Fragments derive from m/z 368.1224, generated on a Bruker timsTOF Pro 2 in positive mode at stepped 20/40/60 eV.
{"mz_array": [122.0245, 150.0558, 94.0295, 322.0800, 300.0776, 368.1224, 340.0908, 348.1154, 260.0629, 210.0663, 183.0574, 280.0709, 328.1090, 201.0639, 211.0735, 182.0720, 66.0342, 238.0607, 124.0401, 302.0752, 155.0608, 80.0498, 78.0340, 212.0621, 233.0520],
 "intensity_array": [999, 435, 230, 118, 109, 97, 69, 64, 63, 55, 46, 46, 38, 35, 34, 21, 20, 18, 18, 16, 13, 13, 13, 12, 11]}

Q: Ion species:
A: [M+H]+
Q: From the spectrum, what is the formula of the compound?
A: C17H16F3N3O3
Q: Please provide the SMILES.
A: CCOc1ncccc1C(=O)Nc1ccc(NC(C)=O)cc1C(F)(F)F
